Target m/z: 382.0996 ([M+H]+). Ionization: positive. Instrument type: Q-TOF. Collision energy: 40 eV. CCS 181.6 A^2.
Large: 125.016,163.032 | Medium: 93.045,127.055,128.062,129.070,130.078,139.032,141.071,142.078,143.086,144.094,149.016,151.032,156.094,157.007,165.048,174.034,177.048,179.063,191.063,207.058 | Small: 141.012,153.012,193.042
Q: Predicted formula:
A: C17H20ClN3O3S
Q: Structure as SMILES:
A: NS(=O)(=O)c1cccnc1NCC1(c2cccc(Cl)c2)CCOCC1
